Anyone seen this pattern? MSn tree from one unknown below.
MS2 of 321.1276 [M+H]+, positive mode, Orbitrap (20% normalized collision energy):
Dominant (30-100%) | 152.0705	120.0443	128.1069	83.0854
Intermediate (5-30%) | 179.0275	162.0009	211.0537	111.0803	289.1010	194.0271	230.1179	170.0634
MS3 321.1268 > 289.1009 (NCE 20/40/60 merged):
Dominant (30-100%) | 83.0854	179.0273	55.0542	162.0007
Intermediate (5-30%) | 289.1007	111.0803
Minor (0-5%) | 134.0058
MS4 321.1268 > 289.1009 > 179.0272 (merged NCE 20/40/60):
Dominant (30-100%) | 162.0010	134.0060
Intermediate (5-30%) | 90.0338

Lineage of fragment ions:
C16H21N2O3S+ -(CH4O)-> C15H17N2O2S+ -(C7H10O)-> C8H7N2OS+
FORMULA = C16H20N2O3S
SMILES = COC(=O)c1ccccc1NC(=S)NC(=O)C1CCCCC1
